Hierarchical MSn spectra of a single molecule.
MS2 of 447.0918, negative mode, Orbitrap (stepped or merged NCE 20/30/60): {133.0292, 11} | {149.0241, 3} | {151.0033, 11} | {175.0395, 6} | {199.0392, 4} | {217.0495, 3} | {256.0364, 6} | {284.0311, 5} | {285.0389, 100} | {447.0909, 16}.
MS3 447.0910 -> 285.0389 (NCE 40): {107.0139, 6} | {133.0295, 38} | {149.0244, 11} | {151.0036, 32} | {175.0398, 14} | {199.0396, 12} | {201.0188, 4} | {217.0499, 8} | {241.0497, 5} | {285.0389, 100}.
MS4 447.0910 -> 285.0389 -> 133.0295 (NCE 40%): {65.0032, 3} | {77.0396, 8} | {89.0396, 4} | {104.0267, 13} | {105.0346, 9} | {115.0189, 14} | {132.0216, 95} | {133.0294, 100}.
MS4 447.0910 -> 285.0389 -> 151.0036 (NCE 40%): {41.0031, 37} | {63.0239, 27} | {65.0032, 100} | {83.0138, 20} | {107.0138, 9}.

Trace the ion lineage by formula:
C21H19O11- -(C6H10O5)-> C15H9O6- -(C7H4O4)-> C8H5O2-
adduct: [M-H]-
formula: C21H20O11
np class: Shikimates and Phenylpropanoids; Flavonoids; Flavones
smiles: O=c1cc(-c2ccc(OC3OC(CO)C(O)C(O)C3O)c(O)c2)oc2cc(O)cc(O)c12
name: luteolin-4'-o-glucoside
reported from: Punica granatum, Pseudognaphalium affine, Phillyrea latifolia and others
